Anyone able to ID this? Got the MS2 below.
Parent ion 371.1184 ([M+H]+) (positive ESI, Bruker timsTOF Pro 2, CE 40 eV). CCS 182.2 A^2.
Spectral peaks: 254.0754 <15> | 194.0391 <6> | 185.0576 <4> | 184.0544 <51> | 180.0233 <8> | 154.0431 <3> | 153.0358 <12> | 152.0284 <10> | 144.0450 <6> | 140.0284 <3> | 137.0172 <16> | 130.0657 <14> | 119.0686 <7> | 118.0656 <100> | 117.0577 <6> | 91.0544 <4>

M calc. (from [M+H]+): 371.1184 - 1.0073 = 370.1111 Da
Of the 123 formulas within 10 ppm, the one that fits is C18H18N4O3S (+3.1 ppm, RDBE 12).
Fragment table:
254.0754 C14H12N3S+, loss of C4H7NO3
194.0391 C8H8N3OS+, loss of C10H11NO2
184.0544 C7H10N3OS+, loss of C11H9NO2
180.0233 C7H6N3OS+, loss of C11H13NO2
152.0284 C6H6N3S+, loss of C12H13NO3
144.0450 C9H6NO+, loss of C9H13N3O2S
130.0657 C9H8N+, loss of C9H11N3O3S
118.0656 C8H8N+, loss of C10H11N3O3S
117.0577 C8H7N+, loss of C10H12N3O3S
Substructure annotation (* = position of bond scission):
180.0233 *Cc1nc(Cc2noc(*)n2)cs1
144.0450 *C(=O)N1c2ccccc2CC1*
118.0656 *C1Cc2ccccc2N1*
117.0577 *C1Cc2ccccc2N1*
With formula C18H18N4O3S, the structure that explains the spectrum is COCc1nc(Cc2noc(C3Cc4ccccc4N3C(C)=O)n2)cs1.
